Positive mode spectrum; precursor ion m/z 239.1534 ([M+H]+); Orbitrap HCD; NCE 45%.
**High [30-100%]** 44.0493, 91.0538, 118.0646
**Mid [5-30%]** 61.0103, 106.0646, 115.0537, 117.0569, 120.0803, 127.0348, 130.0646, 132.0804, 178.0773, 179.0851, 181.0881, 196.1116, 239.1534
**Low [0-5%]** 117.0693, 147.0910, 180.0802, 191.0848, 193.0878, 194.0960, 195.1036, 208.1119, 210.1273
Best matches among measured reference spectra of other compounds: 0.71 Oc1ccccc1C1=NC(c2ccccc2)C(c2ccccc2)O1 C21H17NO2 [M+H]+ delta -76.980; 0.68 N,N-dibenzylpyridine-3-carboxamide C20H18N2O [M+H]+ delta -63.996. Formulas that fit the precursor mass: C8H22N4O2S (-0.9 ppm), C6H16F2N8 (-2.0 ppm), C16H18N2 (-3.7 ppm). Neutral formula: C16H18N2. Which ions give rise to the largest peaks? 196.1116 C14H14N+, 181.0881 C13H11N+, 118.0646 C8H8N+, 91.0538 C7H7+, 44.0493 C2H6N+. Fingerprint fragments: 91.0538 = benzyl/tropylium. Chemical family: Organoheterocyclic compounds > Tetrahydroisoquinolines > 4-phenyltetrahydroisoquinolines. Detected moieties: tertiary amine, aniline nitrogen, benzene ring. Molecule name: Nomifensine. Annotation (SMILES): CN1Cc2c(N)cccc2C(c2ccccc2)C1.
